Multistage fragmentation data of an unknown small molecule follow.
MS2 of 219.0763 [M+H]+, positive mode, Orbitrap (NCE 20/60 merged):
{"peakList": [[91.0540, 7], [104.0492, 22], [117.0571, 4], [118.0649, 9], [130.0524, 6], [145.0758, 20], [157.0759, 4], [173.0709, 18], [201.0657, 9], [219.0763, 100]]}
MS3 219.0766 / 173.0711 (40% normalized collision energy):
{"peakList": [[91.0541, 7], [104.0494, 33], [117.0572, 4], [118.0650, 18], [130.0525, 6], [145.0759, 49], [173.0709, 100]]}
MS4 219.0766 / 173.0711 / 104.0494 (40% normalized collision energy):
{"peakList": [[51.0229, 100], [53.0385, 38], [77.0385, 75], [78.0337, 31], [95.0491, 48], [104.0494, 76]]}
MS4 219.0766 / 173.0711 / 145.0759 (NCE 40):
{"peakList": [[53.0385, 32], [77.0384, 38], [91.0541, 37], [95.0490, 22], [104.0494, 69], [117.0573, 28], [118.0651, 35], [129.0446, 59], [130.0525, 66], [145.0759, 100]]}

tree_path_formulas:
C11H11N2O3+, minus CH2O2 gives C10H9N2O+, minus CO gives C9H9N2+
Q: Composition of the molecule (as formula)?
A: C11H10N2O3
Q: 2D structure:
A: Cc1ccc2c(=O)c(C(=O)O)cn(C)c2n1
Q: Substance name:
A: 1,7-dimethyl-4-oxo-1,4-dihydro-1,8-naphthyridine-3-carboxylic acid
